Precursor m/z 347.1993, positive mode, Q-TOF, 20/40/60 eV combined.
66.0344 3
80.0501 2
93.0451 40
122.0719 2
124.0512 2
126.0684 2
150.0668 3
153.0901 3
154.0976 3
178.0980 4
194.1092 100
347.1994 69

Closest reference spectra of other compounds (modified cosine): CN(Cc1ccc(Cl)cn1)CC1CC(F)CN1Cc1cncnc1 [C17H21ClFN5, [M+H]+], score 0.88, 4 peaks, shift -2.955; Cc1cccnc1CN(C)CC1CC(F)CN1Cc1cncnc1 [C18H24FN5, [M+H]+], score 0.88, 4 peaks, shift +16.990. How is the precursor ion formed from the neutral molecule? [M+H]+. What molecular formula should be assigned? C17H23FN6O. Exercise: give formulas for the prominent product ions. 194.1092 C10H13FN3+, 178.0980 C9H12N3O+, 93.0451 C5H5N2+. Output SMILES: CCn1ccnc(N(C)CC2CC(F)CN2Cc2cncnc2)c1=O.
